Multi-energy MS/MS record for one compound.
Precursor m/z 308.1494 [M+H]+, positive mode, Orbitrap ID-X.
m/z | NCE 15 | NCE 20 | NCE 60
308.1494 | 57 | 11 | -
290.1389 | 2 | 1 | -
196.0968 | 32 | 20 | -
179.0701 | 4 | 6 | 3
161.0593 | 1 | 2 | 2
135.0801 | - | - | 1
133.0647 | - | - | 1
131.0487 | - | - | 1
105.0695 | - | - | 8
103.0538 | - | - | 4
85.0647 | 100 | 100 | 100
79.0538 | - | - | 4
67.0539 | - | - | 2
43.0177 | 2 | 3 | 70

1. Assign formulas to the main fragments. 196.0968 C10H14NO3+; 85.0647 C5H9O+; 43.0177 C2H3O+
2. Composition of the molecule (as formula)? C16H21NO5
3. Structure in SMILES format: COc1cc(C(=O)O)ccc1CCNC(=O)C1(C)CCCO1
